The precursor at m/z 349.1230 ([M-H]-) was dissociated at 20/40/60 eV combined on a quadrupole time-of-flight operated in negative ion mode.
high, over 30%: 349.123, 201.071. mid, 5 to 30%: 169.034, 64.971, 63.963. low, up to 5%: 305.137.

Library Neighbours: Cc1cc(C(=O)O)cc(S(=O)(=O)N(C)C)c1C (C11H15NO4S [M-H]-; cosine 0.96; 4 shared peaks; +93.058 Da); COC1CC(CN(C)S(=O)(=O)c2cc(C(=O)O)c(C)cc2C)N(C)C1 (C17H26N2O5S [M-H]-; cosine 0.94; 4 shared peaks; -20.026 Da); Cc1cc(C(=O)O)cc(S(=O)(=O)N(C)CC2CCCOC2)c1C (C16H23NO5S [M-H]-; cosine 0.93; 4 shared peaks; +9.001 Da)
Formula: C17H22N2O4S
Precursor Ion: C17H21N2O4S-
Groups: carboxylic acid; tertiary amine; sulfonamide; benzene ring; pyrrolidine
Smiles: Cc1cc(C(=O)O)cc(S(=O)(=O)N2CCC(N3CC=CC3)C2)c1C
